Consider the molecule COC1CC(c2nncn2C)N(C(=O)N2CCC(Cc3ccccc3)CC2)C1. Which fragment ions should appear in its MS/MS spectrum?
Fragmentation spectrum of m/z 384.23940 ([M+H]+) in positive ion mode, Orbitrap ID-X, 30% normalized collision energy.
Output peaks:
> [84.05566, 4] [C3H6N3+]
> [91.05432, 12] [C7H7+]
> [110.07134, 15] [C5H8N3+]
> [117.06996, 4] [C9H9+]
> [157.10123, 3] [C12H13+]
> [159.11691, 3] [C12H15+]
> [202.12279, 100] [C13H16NO+]
> [209.10356, 46] [C9H13N4O2+]
> [301.19128, 3] [C18H25N2O2+]
> [384.23880, 5] [C21H30N5O2+]
